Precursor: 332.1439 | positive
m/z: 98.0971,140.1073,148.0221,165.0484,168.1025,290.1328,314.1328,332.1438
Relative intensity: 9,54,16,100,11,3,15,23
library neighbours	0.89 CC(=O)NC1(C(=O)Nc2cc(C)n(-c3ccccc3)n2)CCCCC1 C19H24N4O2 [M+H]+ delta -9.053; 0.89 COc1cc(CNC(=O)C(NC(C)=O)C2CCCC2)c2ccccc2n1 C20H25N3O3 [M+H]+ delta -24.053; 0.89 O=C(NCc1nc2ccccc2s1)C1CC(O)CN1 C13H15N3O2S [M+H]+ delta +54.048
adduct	[M+H]+
candidate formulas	C8H23FN7O2PS (+3.2 ppm), C17H21N3O2S (+3.6 ppm), C14H25N3O2S2 (-6.6 ppm), C8H20F2N7O3P (+9.9 ppm); 52 CHNOPSFCl formulas within 10 ppm
formula	C17H21N3O2S
fragments	165.0484 C8H9N2S+; 148.0221 C8H6NS+; 140.1073 C8H14NO+
smiles	CC(=O)NC(C(=O)NCc1nc2ccccc2s1)C1CCCC1
name	N-[(1,3-benzothiazol-2-yl)methyl]-2-cyclopentyl-2-acetamidoacetamide
instrument	Bruker timsTOF Pro 2
collision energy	20 eV
ccs	176.4
